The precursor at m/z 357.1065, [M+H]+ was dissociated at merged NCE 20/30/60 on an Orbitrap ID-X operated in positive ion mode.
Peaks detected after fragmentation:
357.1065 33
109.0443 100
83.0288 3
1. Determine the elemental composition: C19H17FN2O2S
2. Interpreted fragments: 109.0443 C7H6F+
3. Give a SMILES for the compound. c1cn(-c2ccc(OCC)cc2)c(=O)c(SCc2ccccc2F)n1
